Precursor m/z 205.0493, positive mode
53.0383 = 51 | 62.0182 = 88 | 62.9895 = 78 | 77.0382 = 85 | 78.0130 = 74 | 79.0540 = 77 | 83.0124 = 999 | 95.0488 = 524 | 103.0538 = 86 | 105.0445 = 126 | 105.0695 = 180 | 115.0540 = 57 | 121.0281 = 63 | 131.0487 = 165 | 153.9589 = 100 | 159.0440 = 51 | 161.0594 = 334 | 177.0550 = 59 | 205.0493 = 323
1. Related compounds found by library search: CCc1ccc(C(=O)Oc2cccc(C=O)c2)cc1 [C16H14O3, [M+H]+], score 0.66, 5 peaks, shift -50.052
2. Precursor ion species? [M+H]+
3. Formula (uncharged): C11H8O4
4. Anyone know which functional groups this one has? carboxylic acid, benzene ring
5. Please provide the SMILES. Cc1c(C(=O)O)oc2ccccc2c1=O
6. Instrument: Orbitrap ID-X
7. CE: NCE 45
